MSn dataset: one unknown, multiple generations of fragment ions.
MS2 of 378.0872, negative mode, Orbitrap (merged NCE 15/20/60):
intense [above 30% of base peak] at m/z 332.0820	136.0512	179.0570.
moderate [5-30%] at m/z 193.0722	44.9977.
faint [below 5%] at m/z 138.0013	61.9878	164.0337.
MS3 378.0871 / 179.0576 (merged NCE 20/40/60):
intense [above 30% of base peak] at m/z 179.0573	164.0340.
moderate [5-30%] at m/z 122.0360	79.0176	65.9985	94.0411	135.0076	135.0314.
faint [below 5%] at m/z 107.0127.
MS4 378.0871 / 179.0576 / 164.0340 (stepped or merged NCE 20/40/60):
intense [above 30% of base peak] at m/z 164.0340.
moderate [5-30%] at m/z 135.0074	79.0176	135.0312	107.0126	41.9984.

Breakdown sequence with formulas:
C15H16N5O5S-, minus C8H9NO3S gives C7H7N4O2-, minus CH3 gives C6H4N4O2-
Determine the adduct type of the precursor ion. [M+HCOO]-
Based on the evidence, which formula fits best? C14H15N5O3S
Output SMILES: C(C(=O)NCc1ccsc1)n1cnc2c1c(=O)n(C)c(=O)n2C
